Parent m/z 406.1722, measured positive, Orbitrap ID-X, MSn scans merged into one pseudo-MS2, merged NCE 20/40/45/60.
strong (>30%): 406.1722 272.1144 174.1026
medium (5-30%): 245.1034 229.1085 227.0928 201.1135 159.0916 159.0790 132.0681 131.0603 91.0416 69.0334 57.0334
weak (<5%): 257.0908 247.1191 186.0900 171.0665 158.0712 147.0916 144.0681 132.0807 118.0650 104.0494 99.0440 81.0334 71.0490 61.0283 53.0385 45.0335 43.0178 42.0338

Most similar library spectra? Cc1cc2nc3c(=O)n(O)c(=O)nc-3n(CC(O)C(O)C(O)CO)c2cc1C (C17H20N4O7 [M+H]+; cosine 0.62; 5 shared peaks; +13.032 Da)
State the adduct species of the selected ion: [M+H]+
What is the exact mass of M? 405.1648
Which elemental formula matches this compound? C18H23N5O6
To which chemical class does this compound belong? Pteridines and derivatives
What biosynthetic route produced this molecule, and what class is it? Alkaloids / Pseudoalkaloids
functional_groups: alcohol; aniline nitrogen; benzene ring; pyrimidine
Deduced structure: Cc1cc2nc3c(=O)[nH]c(=O)nc-3n(CC(O)C(O)C(O)CO)c2cc1N(C)C
Q: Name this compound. Roseoflavin
